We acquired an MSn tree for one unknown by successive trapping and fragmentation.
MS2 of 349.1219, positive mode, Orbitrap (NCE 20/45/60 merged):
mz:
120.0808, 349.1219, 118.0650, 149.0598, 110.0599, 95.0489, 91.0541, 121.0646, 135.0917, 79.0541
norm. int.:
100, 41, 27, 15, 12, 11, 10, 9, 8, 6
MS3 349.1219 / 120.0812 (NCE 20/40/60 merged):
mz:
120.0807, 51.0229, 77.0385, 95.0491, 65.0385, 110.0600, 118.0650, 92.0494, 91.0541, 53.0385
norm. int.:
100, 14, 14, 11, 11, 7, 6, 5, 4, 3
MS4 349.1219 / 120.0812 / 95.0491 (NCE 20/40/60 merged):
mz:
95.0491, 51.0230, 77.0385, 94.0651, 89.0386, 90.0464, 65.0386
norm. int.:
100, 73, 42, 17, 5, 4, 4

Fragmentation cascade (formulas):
C17H21N2O4S+, minus C9H11NO4S gives C8H10N+
Q: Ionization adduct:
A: [M+H]+
Q: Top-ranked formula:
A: C17H20N2O4S
Q: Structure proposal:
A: c1(C)c(C)cc(C(=O)O)cc1S(=O)(=O)NCc1ncccc1CC
